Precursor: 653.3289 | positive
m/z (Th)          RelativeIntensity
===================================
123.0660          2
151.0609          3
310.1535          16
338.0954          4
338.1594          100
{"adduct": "[2M+Na]+", "formula": "C16H21N5O2", "smiles": "Cc1ccccc1Cc1nnn(CC(=O)NCC2CCCO2)n1", "instrument": "Bruker timsTOF Pro 2", "collision_energy": "20/40/60 eV combined", "ccs": "248.5"}
